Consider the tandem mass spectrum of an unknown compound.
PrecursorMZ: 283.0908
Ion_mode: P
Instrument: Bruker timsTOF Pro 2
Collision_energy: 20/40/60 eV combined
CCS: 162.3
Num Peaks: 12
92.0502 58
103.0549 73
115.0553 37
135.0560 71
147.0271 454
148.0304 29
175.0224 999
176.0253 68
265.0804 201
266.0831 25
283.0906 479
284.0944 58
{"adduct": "[M+H]+", "formula": "C16H14N2OS", "smiles": "Cc1cccnc1NC(=O)c1sc2ccccc2c1C"}
